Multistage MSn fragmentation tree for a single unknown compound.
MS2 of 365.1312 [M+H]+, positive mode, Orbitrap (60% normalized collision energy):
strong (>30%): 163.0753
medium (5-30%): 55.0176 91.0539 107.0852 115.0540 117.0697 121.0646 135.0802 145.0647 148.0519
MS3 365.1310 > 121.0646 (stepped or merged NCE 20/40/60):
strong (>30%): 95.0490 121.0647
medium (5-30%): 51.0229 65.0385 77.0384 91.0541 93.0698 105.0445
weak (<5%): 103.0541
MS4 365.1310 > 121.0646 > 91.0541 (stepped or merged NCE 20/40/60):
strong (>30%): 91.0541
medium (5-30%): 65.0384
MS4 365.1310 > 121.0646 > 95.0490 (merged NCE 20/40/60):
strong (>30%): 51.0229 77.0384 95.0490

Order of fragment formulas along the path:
C18H19F2N2O4+ -(C10H10F2N2O3)-> C8H9O+ -(CH2O)-> C7H7+
C18H19F2N2O4+ -(C10H10F2N2O3)-> C8H9O+ -(C2H2)-> C6H7O+
{"formula": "C18H18F2N2O4", "class": "Phenylacetamides", "smiles": "CCc1c(C(=O)NNC(=O)C(O)c2cc(F)cc(F)c2)ccc(O)c1C"}
